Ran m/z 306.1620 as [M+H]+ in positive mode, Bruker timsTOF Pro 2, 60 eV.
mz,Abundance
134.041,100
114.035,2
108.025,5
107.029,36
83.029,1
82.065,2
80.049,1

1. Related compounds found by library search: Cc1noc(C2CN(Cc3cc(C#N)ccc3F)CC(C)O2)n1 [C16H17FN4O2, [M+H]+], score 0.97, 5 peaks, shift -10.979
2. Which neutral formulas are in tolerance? C9H20FN9S (+0.3 ppm), C7H22F2N7O2P (+2.2 ppm), C16H20FN3O2 (+2.5 ppm), C10H22F3N3O4 (-5.0 ppm), C9H17F2N9O (+7.6 ppm); 20 CHNOPSFCl formulas within 10 ppm
3. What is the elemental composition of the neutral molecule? C16H20FN3O2
4. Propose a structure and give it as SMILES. CNC(=O)C1(COC)CCCN1Cc1ccc(C#N)c(F)c1
